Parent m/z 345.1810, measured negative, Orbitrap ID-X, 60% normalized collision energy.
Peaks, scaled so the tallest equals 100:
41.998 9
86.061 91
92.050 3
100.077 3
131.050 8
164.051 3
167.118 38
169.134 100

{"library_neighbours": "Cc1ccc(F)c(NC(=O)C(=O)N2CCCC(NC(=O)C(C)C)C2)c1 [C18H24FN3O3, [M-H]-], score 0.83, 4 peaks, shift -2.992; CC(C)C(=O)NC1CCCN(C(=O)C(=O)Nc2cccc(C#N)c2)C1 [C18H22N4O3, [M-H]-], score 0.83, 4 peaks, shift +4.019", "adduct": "[M-H]-", "neutral_mass": "346.1893", "formula": "C19H26N2O4", "fragments": "169.134 C9H17N2O-; 167.118 C9H15N2O-; 131.050 C9H7O-; 86.061 C4H8NO-; 41.998 CNO-", "smiles": "CC(C)C(=O)NC1CCCN(C(=O)CCc2ccccc2C(=O)O)C1"}
